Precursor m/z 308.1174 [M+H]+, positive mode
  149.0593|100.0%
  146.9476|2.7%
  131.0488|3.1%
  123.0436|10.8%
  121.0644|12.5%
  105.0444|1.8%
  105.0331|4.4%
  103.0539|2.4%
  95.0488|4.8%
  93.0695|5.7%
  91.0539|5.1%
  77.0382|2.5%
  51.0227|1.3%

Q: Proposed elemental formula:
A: C13H17N5O2S
Q: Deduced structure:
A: Cn1nnnc1SCCNCc1ccc2c(c1)OCCO2
Q: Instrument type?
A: Orbitrap ID-X
Q: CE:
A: 60% (normalized)
